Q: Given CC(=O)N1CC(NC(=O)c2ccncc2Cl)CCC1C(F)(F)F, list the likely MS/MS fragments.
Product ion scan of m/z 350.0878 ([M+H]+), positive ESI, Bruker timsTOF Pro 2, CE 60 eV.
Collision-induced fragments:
above 30% of base peak | 111.995 / 152.068 [C6H9F3N+]
5-30% | 85.045 / 98.022 [C2H3F3N+] / 114.011 / 124.037 [C4H5F3N+] / 132.062 [C6H8F2N+] / 139.990 [C6H3ClNO+]
